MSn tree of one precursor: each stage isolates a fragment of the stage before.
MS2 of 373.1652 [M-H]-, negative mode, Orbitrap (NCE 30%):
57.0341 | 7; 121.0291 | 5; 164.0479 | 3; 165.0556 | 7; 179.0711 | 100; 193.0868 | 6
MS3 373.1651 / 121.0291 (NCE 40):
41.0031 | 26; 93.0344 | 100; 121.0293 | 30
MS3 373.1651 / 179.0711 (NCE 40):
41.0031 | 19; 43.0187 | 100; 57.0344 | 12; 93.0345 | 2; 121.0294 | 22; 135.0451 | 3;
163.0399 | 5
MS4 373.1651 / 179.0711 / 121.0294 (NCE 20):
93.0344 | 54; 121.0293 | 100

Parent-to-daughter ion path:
C21H25O6-, minus C14H20O4 gives C7H5O2-
C21H25O6-, minus C11H14O3 gives C10H11O3-, minus C3H6O gives C7H5O2-
Molecular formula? C21H26O6
How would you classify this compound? Phenylpropanoids and polyketides > Diarylheptanoids > Linear diarylheptanoids
Biosynthetic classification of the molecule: Shikimates and Phenylpropanoids / Diarylheptanoids
Structure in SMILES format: COc1cc(CCC(=O)CC(O)CCc2ccc(O)c(OC)c2)ccc1O
Structure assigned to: (5S)-5-hydroxy-1,7-bis(4-hydroxy-3-methoxyphenyl)heptan-3-one
Most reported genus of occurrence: Zingiber
